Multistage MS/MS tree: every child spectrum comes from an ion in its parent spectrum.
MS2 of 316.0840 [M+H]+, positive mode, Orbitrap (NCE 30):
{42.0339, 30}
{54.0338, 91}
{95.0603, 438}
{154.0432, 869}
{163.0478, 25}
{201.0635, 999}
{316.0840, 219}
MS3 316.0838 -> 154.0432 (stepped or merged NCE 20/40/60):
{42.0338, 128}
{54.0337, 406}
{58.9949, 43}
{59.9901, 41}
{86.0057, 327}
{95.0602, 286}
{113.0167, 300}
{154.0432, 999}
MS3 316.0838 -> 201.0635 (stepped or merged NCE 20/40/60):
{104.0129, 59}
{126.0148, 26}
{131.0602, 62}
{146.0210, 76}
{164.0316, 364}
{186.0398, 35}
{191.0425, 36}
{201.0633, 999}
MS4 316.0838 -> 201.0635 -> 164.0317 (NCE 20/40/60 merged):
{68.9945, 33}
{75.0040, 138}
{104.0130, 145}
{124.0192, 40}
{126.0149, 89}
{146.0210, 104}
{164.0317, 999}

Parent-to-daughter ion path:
C12H13F3N5S+ -(C6H5F3N2)-> C6H8N3S+
C12H13F3N5S+ -(C3H5N3S)-> C9H8F3N2+ -(FH4N)-> C9H4F2N+
Which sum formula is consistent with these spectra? C12H12F3N5S
Proposed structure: Cc1nnc(N2CC(Nc3ccc(C(F)(F)F)cn3)C2)s1
